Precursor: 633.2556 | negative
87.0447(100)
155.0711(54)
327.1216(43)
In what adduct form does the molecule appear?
[M+HCOO]-
Candidate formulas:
C26H42F5N2O3PS (0.0 ppm), C31H40O11 (+0.6 ppm), C27H42ClFN4O5S (+4.3 ppm); 267 CHNOPSFCl formulas within 5 ppm
Composition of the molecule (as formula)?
C31H40O11
Give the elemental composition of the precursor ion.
C32H41O13-
What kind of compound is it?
Triterpenoids
Predicted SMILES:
C(C)(C)C(=O)OC1C(C)(C)C(C(O)C(=O)OC)C2(C)C(=O)C1(O)C1OC13C1CC(=O)OC(c4ccoc4)C1(C)CCC23
Taxa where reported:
Swietenia humilis, Swietenia macrophylla
Instrument:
Orbitrap ID-X
Energy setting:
NCE 20%
